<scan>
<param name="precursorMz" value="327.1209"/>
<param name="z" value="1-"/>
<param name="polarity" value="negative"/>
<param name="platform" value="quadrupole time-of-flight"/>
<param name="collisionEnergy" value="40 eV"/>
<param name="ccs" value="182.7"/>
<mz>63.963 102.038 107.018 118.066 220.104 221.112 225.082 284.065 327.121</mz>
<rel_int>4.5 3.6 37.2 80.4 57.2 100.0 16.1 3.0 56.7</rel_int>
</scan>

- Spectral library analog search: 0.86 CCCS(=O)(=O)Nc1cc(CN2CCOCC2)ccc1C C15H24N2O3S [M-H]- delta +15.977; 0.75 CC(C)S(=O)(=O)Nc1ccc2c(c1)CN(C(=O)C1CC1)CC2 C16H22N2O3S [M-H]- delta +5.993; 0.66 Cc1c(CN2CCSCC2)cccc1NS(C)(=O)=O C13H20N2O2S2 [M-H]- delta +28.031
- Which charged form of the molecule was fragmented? [M-H]-
- Monoisotopic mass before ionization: 328.1279
- Which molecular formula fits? C15H24N2O2S2
- functional_groups: tertiary amine, aniline nitrogen, sulfonamide, thioether, benzene ring
- Structure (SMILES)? C(c1ccc(C)c(NS(=O)(=O)CCC)c1)N1CCSCC1
